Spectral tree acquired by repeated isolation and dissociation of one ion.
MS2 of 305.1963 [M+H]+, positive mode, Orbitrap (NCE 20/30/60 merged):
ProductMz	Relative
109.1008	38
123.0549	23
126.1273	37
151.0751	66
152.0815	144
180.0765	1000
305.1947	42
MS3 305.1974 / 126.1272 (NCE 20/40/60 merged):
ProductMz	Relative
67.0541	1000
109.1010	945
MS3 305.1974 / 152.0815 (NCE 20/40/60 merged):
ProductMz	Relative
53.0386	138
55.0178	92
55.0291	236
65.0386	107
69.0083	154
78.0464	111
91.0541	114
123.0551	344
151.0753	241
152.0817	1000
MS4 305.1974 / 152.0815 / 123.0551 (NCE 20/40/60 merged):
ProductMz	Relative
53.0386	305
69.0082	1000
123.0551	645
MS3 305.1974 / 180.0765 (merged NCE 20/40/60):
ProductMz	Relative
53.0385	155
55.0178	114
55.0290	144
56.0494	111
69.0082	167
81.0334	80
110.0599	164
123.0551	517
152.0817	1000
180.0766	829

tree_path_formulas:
C16H25N4O2+, minus C8H9N3O2 gives C8H16N+
C16H25N4O2+, minus C9H15NO gives C7H10N3O+, minus CH3N gives C6H7N2O+
C16H25N4O2+, minus C8H15N gives C8H10N3O2+
{"formula": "C16H24N4O2", "smiles": "CCc1cc(=O)n(CC(=O)NCCC2=CCCCC2)c(N)n1"}
